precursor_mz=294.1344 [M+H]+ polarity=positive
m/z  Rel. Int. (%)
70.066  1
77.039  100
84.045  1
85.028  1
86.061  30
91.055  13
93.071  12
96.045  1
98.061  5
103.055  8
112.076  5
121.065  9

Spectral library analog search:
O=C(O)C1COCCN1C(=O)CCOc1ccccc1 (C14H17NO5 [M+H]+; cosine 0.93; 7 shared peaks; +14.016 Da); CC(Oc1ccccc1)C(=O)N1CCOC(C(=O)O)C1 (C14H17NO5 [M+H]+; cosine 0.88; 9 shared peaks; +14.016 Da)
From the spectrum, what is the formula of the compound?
C15H19NO5
MS2 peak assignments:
91.055 C7H7+; 86.061 C4H8NO+; 77.039 C6H5+
Key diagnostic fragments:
77.039 = phenyl
Structural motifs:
carboxylic acid, amide, benzene ring, morpholine
Structure, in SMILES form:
CC(Oc1ccccc1)C(=O)N1CCOCC1CC(=O)O
Known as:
2-[4-(2-phenoxypropanoyl)morpholin-3-yl]acetic acid
MS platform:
Bruker timsTOF Pro 2
CE:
60 eV
Collision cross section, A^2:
164.8
